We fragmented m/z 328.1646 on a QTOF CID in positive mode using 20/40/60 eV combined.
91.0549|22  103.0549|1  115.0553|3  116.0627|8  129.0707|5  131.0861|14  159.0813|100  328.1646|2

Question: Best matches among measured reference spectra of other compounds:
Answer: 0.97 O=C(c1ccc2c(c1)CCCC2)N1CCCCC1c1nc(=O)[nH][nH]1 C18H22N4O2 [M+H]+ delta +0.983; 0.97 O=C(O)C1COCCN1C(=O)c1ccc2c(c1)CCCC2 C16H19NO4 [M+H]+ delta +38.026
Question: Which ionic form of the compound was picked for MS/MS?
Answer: [M+H]+
Question: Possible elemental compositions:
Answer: C18H21N3O3 (-3.0 ppm), C15H22FN3O4 (-6.5 ppm), C9H17F4N9 (+9.2 ppm), C12H23F2N3O5 (-9.9 ppm); 36 CHNOPSFCl formulas within 10 ppm
Question: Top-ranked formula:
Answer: C18H21N3O3
Question: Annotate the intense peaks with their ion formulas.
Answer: 159.0813 C11H11O+; 131.0861 C10H11+; 129.0707 C10H9+; 116.0627 C9H8+; 91.0549 C7H7+
Question: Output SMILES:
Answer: Cc1noc(C2CC(O)CN2C(=O)c2ccc3c(c2)CCCC3)n1
